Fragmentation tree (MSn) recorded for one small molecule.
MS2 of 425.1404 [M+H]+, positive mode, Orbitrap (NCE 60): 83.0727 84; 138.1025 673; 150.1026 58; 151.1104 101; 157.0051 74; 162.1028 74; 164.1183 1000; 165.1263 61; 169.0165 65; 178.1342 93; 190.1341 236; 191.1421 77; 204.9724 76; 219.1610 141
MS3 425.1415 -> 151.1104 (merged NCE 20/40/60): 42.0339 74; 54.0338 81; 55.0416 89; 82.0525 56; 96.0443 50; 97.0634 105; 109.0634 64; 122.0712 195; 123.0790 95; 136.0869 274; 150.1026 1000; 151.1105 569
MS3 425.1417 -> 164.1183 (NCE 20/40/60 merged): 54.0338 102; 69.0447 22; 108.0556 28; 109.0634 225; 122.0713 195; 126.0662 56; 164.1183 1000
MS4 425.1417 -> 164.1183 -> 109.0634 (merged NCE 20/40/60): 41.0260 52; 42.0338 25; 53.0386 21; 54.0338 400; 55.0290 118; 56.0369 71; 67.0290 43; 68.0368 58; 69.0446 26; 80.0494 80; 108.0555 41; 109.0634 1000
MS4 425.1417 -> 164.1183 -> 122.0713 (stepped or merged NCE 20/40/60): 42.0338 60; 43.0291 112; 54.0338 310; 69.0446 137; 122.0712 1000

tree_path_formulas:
C19H26ClN4O3S+ -(C11H13ClNO3S)-> C8H13N3+
C19H26ClN4O3S+ -(C10H12ClNO3S)-> C9H14N3+ -(C4H7)-> C5H7N3+
C19H26ClN4O3S+ -(C10H12ClNO3S)-> C9H14N3+ -(C3H6)-> C6H8N3+
Deduce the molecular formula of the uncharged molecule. C19H25ClN4O3S
Give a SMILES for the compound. COc1ccc(S(=O)(=O)N2CCCC(c3nnc4n3CCCCC4)C2)cc1Cl
